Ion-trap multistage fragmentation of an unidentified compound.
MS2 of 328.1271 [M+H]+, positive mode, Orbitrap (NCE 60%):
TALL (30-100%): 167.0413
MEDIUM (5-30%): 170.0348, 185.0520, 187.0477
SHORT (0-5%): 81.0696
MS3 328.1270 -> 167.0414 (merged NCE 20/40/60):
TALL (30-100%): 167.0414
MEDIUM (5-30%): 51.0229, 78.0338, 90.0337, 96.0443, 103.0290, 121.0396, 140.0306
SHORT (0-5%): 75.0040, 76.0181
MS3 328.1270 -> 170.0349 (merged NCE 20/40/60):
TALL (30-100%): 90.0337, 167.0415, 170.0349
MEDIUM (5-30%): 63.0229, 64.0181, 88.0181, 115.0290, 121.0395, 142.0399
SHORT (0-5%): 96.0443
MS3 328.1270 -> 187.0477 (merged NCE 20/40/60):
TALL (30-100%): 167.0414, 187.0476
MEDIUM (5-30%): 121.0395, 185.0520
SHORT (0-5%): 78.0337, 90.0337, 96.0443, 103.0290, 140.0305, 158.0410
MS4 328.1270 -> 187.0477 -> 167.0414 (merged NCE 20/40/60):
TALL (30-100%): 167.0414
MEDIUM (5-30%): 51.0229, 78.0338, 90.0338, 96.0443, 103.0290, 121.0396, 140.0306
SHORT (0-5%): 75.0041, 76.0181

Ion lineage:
C15H17F3N3O2+ -(C7H12FNO2)-> C8H5F2N2+
C15H17F3N3O2+ -(C6H13F3O)-> C9H4N3O+
C15H17F3N3O2+ -(C7H11NO2)-> C8H6F3N2+ -(FH)-> C8H5F2N2+
FORMULA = C15H16F3N3O2
SMILES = O=C(NC1CCC(O)CC1)c1c(C(F)(F)F)nc2ccccn12
